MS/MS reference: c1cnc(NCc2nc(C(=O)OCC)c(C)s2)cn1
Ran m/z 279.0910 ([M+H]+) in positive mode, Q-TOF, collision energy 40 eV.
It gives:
peak,ProductMz,norm. int.
1,138.001,100
2,108.056,94
3,110.006,45
4,205.055,31
5,100.022,24
6,152.028,16
7,126.001,16
8,82.995,14
